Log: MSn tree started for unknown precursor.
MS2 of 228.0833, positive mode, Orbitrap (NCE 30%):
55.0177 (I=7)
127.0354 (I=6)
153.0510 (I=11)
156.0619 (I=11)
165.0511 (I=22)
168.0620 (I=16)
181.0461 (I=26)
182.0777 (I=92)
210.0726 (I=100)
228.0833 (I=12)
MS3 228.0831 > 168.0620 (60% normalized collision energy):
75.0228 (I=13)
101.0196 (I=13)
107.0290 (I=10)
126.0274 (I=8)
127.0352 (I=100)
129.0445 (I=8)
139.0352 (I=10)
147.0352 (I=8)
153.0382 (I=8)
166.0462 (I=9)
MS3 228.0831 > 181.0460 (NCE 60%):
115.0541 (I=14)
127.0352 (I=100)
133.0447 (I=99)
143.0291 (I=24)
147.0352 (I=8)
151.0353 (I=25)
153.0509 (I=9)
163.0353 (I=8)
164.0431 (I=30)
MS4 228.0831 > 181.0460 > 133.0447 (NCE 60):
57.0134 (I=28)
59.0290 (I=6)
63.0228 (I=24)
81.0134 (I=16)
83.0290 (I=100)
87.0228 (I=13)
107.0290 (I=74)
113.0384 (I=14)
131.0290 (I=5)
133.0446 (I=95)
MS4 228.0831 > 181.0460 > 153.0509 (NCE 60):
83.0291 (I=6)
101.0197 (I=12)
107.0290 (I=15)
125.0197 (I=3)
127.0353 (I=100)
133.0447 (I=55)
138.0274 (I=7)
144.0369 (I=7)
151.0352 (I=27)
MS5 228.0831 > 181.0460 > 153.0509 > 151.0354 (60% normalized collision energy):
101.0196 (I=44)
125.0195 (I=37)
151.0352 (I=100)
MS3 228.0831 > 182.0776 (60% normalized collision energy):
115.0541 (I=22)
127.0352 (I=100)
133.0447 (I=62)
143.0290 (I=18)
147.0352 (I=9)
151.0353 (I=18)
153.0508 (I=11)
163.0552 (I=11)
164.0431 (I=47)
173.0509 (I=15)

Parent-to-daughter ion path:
C11H12F2NO2+ -(C2H4O2)-> C9H8F2N+
C11H12F2NO2+ -(CH5NO)-> C10H7F2O+ -(CHFO)-> C9H6F+
C11H12F2NO2+ -(CH5NO)-> C10H7F2O+ -(CO)-> C9H7F2+ -(H2)-> C9H5F2+
C11H12F2NO2+ -(CH2O2)-> C10H10F2N+
ADDUCT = [M+H]+
FORMULA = C11H11F2NO2
NAME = (3S,4R)-4-(2,4-DIFLUOROPHENYL)PYRROLIDINE-3-CARBOXYLIC ACID
SMILES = O=C(O)C1CNCC1c1ccc(F)cc1F
